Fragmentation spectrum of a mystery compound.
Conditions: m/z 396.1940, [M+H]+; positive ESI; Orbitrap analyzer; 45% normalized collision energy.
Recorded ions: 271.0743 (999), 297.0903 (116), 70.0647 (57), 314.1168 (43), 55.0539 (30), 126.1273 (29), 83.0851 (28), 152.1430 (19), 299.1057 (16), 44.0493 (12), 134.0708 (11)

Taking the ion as [M+H]+, the neutral mass is 396.1940 - 1.0073 = 395.1867 Da.
For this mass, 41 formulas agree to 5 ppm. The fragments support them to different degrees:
C20H22FN7O -0.7 ppm, 100%
C22H26ClN5 -2.4 ppm, 100%
C19H29N3O4S -2.9 ppm, 100%
Equal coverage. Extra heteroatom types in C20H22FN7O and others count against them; C22H26ClN5 stands (-2.4 ppm, RDBE 12).
Observed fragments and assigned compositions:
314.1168 C16H17ClN5+, loss of C6H10
297.0903 C16H14ClN4+, loss of C6H13N
271.0743 C14H12ClN4+, loss of C8H15N
70.0647 C4H8N+, loss of C18H19ClN4
Fragment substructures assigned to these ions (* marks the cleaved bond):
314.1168 *N1CCN(c2nccn3nc(-c4ccc(Cl)cc4)cc23)CC1
297.0903 *CCN(CC*)c1nccn2nc(-c3ccc(Cl)cc3)cc12
The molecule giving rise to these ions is Clc1ccc(-c2cc3c(N4CCN(C5CCCCC5)CC4)nccn3n2)cc1 (C22H26ClN5).
